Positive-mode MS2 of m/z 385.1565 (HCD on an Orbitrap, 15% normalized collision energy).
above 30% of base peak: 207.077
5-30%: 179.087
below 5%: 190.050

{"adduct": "[M+H]+", "candidate_formulas": "C21H21FN2O4 (+1.8 ppm), C17H28F3O2PS (-1.9 ppm), C9H21F5N8OS (+3.4 ppm); 55 CHNOPSFCl formulas within 5 ppm", "formula": "C21H21FN2O4", "fragments": "207.077 C10H11N2O3+; 179.087 C11H12FO+", "groups": "amide; lactam; benzene ring; aryl fluoride", "smiles": "CC1Oc2c(cccc2C(=O)NC2(c3ccc(F)cc3)CCOCC2)NC1=O"}
